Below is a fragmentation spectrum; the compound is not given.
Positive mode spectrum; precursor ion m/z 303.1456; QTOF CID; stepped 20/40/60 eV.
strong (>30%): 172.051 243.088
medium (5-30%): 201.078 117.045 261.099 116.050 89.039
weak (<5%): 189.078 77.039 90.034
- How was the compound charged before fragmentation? [M+H]+
- Assigned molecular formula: C15H18N4O3
- Propose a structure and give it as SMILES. CC(C)OC(=O)CCNC(=O)c1cnn(-c2ccccc2)n1
